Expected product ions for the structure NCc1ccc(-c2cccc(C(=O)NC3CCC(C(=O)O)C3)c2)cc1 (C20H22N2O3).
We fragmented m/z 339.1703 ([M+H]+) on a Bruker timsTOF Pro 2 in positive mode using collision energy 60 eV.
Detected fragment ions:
+++ (above 30% of base peak) at m/z 165.0704 [C13H9+].
++ (5-30%) at m/z 106.0660 [C7H8N+],152.0627 [C12H8+],153.0704 [C12H9+],164.0623 [C13H8+],180.0815 [C13H10N+],181.0894 [C13H11N+],210.0925 [C14H12NO+].
+ (below 5%) at m/z 115.0552,139.0552,154.0784 [C12H10+],155.0856 [C12H11+].
CCS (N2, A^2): 189.4
